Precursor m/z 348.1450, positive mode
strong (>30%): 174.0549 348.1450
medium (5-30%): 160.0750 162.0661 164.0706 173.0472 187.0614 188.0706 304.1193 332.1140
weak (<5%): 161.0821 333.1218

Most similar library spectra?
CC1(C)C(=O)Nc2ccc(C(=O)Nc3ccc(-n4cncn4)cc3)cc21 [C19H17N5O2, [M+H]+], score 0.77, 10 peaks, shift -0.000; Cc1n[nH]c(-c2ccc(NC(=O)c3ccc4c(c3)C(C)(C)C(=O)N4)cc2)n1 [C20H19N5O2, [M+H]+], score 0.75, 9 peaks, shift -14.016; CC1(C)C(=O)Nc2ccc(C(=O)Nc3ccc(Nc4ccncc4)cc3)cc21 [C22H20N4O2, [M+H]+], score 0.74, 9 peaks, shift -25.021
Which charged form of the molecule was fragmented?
[M+H]+
Q: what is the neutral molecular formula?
C19H17N5O2
What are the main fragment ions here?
332.1140 C18H14N5O2+; 304.1193 C17H14N5O+; 174.0549 C10H8NO2+
Which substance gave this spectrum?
3,3-dimethyl-2-oxo-N-[4-(4H-1,2,4-triazol-4-yl)phenyl]-2,3-dihydro-1H-indole-5-carboxamide
SMILES:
CC1(C)C(=O)Nc2ccc(C(=O)Nc3ccc(-n4cnnc4)cc3)cc21
Which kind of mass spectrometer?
Orbitrap ID-X
Which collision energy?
stepped or merged NCE 20/60
